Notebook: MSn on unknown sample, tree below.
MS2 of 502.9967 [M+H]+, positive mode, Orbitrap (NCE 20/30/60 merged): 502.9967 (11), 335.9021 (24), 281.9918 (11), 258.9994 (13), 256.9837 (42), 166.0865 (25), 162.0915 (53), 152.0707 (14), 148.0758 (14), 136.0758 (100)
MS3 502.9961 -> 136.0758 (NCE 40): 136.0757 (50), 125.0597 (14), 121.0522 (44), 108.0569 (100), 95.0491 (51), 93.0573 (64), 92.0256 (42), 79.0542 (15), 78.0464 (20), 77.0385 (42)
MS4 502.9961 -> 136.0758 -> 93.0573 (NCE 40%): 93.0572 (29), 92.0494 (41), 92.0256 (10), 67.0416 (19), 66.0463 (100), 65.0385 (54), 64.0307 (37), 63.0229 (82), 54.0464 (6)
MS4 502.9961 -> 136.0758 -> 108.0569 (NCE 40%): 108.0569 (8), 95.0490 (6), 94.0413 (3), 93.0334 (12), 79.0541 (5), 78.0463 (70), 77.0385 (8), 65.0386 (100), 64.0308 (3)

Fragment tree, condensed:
C22H21Br2N2O2+ -(C14H11Br2NO)-> C8H10NO+ -(C2H3O)-> C6H7N+
C22H21Br2N2O2+ -(C14H11Br2NO)-> C8H10NO+ -(CH2N)-> C7H8O+
1. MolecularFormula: C22H20Br2N2O2
2. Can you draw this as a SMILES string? COc1cccc(NCC(O)Cn2c3ccc(Br)cc3c3cc(Br)ccc32)c1
3. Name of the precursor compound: P7C3-OMe
